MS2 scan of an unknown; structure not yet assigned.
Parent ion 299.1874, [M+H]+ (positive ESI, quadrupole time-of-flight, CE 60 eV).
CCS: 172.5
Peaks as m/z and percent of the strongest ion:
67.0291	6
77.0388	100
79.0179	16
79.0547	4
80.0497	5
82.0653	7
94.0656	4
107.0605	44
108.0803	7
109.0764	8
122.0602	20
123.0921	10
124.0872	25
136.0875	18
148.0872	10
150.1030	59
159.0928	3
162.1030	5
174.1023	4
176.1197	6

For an [M+H]+ ion, the uncharged species has mass 299.1874 - 1.0073 = 298.1801 Da.
17 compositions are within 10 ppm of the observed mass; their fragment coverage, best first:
C17H22N4O +2.6 ppm, 100%
C10H19FN10 +7.7 ppm, 100%
C14H23FN4O2 -1.3 ppm, 99%
In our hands C17H22N4O and C10H19FN10 covered the product ions equally; we went with C17H22N4O (+2.6 ppm, RDBE 9).
Peak-by-peak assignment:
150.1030 C8H12N3+, loss of C9H11NO
148.0872 C8H10N3+, loss of C9H13NO
136.0875 C7H10N3+, loss of C10H13NO
124.0872 C6H10N3+, loss of C11H13NO
123.0921 C7H11N2+, loss of C10H12N2O
122.0602 C7H8NO+, loss of C10H15N3
107.0605 C6H7N2+, loss of C11H16N2O
79.0179 C5H3O+, loss of C12H20N4
77.0388 C6H5+, loss of C11H18N4O
Product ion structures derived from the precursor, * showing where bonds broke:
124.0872 *N(*)c1nc(C)cc(C)n1
122.0602 *N(*)C(=O)C1(C#C)CCC1
107.0605 *c1nc(C)cc(C)n1
77.0388 *C1(C#C)CCC1
Formula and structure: C17H22N4O; C#CC1(C(=O)N2CCN(c3nc(C)cc(C)n3)CC2)CCC1
